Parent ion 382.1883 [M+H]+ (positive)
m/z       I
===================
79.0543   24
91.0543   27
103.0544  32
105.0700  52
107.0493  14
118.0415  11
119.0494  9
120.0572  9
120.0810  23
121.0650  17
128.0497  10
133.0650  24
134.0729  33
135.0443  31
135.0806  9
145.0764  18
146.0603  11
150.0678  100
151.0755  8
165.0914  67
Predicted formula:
C20H23N5O3
Annotate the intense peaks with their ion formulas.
165.0914 C10H13O2+, 150.0678 C9H10O2+, 134.0729 C9H10O+, 105.0700 C8H9+, 103.0544 C8H7+
Motif-indicating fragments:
121.0650 = methoxybenzyl; 107.0493 = hydroxybenzyl; 91.0543 = benzyl/tropylium
Which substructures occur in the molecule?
amide; methoxy; benzene ring
SMILES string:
COc1cc(CCNC(=O)C(Cc2ccccc2)n2cnnn2)ccc1OC
Instrument:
Orbitrap ID-X
Collision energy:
NCE 60
